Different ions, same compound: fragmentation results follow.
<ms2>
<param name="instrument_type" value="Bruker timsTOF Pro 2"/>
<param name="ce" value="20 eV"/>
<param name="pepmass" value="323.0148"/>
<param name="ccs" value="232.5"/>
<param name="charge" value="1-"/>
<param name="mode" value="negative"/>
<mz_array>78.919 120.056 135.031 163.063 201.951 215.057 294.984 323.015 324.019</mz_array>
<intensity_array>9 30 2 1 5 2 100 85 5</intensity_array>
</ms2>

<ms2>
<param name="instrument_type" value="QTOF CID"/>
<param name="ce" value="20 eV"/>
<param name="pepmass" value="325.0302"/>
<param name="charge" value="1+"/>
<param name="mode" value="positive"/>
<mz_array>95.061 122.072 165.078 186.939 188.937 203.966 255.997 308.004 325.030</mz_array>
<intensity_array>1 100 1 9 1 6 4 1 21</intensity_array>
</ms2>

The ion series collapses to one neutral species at 324.0221 from 323.0148 as [M-H]-; 324.0229 from 325.0302 as [M+H]+.
{"formula": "C12H13BrN4O2", "fragments": "from the [M+H]+ precursor, 255.997 C10H11BrNO2+, 203.966 C6H7BrNO2+, 186.939 C6H4BrO2+, 122.072 C6H8N3+", "smiles": "c1c(Br)oc(C(=O)NC2(c3nnc[nH]3)CCC2)c1C"}
